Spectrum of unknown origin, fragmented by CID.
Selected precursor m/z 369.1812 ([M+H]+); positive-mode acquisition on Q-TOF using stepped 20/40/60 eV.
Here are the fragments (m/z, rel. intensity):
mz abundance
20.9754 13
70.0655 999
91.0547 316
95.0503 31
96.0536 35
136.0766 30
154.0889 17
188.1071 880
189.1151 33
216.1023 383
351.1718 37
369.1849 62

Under [M+H]+, neutral M equals 369.1812 - 1.0073 = 368.1739 Da.
Entry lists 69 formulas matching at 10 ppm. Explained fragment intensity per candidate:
C21H24N2O4 +0.9 ppm, 98%
C14H24N8O2S -1.0 ppm, 98%
C18H25FN2O5 -2.2 ppm, 98%
C16H25ClN6O2 +3.2 ppm, 98%
C15H25N6O3P +3.7 ppm, 98%
Tie-break: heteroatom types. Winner C21H24N2O4 (+0.9 ppm, RDBE 11); runner-up C14H24N8O2S needs more element kinds.
Annotated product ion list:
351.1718 C21H23N2O3+, loss of water (H2O)
216.1023 C13H14NO2+, loss of C8H11NO2
188.1071 C12H14NO+, loss of C9H11NO3
91.0547 C7H7+, loss of C14H18N2O4; benzyl/tropylium
70.0655 C4H8N+, loss of C17H17NO4; pyrrolinium (proline/pyrrolidine immonium)
Result: 1-{2-[2-(furan-2-yl)morpholine-4-carbonyl]pyrrolidin-1-yl}-2-phenylethan-1-one | C21H24N2O4 | O=C(C1CCCN1C(=O)Cc1ccccc1)N1CCOC(c2ccco2)C1
